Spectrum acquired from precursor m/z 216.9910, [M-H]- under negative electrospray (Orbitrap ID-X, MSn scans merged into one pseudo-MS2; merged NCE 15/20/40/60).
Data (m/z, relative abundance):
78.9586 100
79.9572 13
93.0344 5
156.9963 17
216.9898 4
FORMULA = C7H7O6P
NAME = fosfosal
SMILES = O=C(O)c1ccccc1OP(=O)(O)O
